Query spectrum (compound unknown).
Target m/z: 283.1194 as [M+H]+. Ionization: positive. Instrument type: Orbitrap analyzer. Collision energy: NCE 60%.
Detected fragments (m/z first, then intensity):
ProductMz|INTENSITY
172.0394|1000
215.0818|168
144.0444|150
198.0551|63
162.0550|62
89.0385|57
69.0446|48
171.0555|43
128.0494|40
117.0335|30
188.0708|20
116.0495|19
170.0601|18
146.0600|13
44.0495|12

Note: [M+H]+ assumed; M = 283.1194 - 1.0073 = 282.1121 Da.
Elemental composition C15H14N4O2 (+1.6 ppm, RDBE 11), picked from 14 formulas within 5 ppm.
Annotated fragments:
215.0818 C12H11N2O2+, loss of C3H4N2
198.0551 C12H8NO2+, loss of C3H7N3
172.0394 C10H6NO2+, loss of C5H9N3
171.0555 C10H7N2O+, loss of C5H8N2O
144.0444 C9H6NO+, loss of C6H9N3O
128.0494 C9H6N+, loss of C6H9N3O2
69.0446 C3H5N2+, loss of C12H10N2O2
Fragment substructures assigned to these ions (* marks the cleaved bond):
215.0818 *CCNC(=O)c1c[nH]c(=O)c2ccccc12
172.0394 *C(=O)c1c[nH]c(=O)c2ccccc12
144.0444 *c1c[nH]c(=O)c2ccccc12
69.0446 *n1ccnc1
Matched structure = EiM08-40244, C15H14N4O2, O=C(NCCn1ccnc1)c1c[nH]c(=O)c2ccccc12
Isomers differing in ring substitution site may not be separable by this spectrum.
